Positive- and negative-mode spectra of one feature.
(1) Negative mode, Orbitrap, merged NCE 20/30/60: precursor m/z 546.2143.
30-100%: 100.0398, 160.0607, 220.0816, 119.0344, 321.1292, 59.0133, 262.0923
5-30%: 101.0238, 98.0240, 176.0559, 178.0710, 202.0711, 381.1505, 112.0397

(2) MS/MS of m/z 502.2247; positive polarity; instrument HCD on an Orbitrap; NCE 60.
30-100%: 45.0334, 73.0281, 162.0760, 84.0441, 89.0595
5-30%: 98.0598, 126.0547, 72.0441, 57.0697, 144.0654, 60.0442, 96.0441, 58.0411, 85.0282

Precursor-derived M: 501.2161 from 546.2143 as [M+HCOO]-, 501.2174 from 502.2247 as [M+H]+.
1. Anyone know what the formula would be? C18H35N3O13
2. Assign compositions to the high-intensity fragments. from the [M+H]+ precursor, 162.0760 C6H12NO4+; 89.0595 C4H9O2+; 84.0441 C4H6NO+; 73.0281 C3H5O2+; 45.0334 C2H5O+
3. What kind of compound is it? Carbohydrates and carbohydrate conjugates
4. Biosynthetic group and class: Carbohydrates; Polyols
5. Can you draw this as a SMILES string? NC1C(OC2C(CO)OC(OC3C(CO)OC(O)C(N)C3O)C(N)C2O)OC(CO)C(O)C1O
6. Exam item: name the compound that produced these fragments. D-Glucosaminide
7. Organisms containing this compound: Mycosphaerella pinodes
